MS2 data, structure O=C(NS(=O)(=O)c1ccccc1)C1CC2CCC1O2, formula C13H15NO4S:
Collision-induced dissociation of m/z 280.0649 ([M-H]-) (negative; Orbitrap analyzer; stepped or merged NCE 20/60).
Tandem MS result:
+++, > 30 %	280.065
++, 5–30 %	156.012 141.001 93.034 92.050 63.962 41.998
+, ≤ 5 %	140.071
